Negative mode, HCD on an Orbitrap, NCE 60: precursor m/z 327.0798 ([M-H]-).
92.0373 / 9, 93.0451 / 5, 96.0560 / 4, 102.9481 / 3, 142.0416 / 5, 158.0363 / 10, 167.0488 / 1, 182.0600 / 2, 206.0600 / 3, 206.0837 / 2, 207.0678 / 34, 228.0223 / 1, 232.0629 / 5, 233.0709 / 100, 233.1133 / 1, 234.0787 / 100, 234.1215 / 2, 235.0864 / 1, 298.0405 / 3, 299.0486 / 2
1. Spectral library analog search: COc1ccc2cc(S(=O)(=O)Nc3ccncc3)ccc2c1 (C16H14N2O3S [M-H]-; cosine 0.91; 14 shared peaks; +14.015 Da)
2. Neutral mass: 328.0882
3. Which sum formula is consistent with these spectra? C17H16N2O3S
4. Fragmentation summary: 298.0405 C15H10N2O3S-; 93.0451 C5H5N2-; 92.0373 C5H4N2-
5. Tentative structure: CCOc1ccc2cc(S(=O)(=O)Nc3ccncc3)ccc2c1
6. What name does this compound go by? 6-ethoxy-N-(4-pyridinyl)-2-naphthalenesulfonamide
